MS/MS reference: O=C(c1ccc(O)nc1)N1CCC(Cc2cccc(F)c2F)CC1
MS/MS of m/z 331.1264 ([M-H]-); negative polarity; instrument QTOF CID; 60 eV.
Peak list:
abundant (over 30%): [93.022 [C5H3NO-]	149.036 [C7H5N2O2-]	203.083 [C11H11N2O2-]]
less abundant (5 to 30%): [121.017 [C6H3NO2-]	135.020 [C6H3N2O2-]	161.036 [C8H5N2O2-]	162.044 [C8H6N2O2-]]
low abundance (up to 5%): [122.025 [C6H4NO2-]	147.020 [C7H3N2O2-]]
Collision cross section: 188.2
